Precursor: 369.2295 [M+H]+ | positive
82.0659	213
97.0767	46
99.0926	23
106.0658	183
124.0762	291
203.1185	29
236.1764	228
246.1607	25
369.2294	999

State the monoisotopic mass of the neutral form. 368.2212. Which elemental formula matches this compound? C21H28N4O2. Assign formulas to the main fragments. 236.1764 C13H22N3O+; 124.0762 C7H10NO+; 106.0658 C7H8N+; 97.0767 C5H9N2+; 82.0659 C5H8N+. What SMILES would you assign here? Cc1noc(C)c1CCN1CCN(C2CCN(c3ccccc3)C2=O)CC1. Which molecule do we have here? 3-{4-[2-(3,5-dimethyl-1,2-oxazol-4-yl)ethyl]piperazin-1-yl}-1-phenylpyrrolidin-2-one. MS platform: Bruker timsTOF Pro 2. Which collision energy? 20/40/60 eV combined. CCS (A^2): 185.4.
